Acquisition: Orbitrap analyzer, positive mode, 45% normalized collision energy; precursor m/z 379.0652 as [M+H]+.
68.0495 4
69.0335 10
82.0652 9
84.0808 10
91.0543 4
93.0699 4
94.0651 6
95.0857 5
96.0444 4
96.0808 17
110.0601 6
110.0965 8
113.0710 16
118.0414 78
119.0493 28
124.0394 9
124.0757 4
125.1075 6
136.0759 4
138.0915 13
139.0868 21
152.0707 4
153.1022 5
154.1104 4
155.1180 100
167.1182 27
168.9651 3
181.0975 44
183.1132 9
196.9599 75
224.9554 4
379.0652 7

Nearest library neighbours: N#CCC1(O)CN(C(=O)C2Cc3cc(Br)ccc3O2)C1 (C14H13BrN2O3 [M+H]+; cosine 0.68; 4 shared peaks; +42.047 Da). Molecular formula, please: C17H19BrN2O3. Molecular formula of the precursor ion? C17H20BrN2O3+. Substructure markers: 84.0808 = tetrahydropyridinium (piperidine type). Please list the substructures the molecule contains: amide, lactam, benzene ring, piperidine, aryl bromide. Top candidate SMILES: O=C1CC2(CCN(C(=O)C3COc4ccc(Br)cc43)CC2)CN1.
